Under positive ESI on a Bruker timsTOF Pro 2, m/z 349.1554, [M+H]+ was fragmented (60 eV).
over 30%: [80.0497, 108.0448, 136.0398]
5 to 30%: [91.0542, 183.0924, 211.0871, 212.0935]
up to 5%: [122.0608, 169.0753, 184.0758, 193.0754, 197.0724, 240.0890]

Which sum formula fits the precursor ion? C21H21N2O3+. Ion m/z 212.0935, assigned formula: C13H12N2O+. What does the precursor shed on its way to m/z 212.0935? C8H9O2. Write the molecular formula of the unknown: C21H20N2O3. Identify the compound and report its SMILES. Cc1ccc(C(=O)Nc2ccc(OCc3ccccc3)cc2C)c(=O)[nH]1.
